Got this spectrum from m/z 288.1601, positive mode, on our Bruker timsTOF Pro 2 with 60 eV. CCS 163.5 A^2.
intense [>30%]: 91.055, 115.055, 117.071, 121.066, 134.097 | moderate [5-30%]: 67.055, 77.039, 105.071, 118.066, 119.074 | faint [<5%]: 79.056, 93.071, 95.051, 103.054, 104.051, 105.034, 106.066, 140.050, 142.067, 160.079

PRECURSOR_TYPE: [M+H]+
What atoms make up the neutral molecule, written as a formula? C17H21NO3
Identify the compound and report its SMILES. COC(=O)C(C)(CNC(=O)C1CC=CC1)c1ccccc1
Putative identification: methyl 3-[(cyclopent-3-en-1-yl)formamido]-2-methyl-2-phenylpropanoate
